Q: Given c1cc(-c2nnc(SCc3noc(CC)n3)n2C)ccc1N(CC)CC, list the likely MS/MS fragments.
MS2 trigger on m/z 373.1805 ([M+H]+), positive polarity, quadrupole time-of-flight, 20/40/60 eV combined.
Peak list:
- MAJOR: 247.102	373.182
- MODERATE: 159.092	189.139	217.055	218.063	219.070	261.117	262.125	263.132
- MINOR: 131.061	174.112	175.123	188.120	233.086
Collision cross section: 196.5
